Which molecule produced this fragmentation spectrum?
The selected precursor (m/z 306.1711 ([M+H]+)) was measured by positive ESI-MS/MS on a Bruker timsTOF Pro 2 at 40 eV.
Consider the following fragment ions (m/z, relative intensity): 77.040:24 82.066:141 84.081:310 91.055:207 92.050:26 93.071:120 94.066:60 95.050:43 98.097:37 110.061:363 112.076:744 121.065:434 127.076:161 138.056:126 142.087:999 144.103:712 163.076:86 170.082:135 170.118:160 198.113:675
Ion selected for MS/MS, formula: C17H24NO4+. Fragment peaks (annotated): 198.113 C10H16NO3+, 144.103 C7H14NO2+, 142.087 C7H12NO2+, 121.065 C8H9O+, 112.076 C6H10NO+. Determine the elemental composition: C17H23NO4. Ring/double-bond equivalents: 7. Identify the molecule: methyl 1-[3-(4-methylphenoxy)propanoyl]piperidine-4-carboxylate. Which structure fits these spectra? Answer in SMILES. COC(=O)C1CCN(C(=O)CCOc2ccc(C)cc2)CC1.
